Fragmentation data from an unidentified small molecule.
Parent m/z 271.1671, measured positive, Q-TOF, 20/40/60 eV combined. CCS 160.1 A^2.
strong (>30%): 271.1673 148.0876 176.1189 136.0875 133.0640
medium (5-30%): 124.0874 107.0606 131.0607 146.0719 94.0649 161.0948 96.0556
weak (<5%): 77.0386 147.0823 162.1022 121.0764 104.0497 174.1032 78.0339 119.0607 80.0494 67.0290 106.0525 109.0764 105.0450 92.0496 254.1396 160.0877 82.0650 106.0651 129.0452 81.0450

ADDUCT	[M+H]+
FORMULA	C14H18N6
RDBE	9
SMILES	Cc1cc(C)nc(N2CCCC2c2ccc(N)nn2)n1
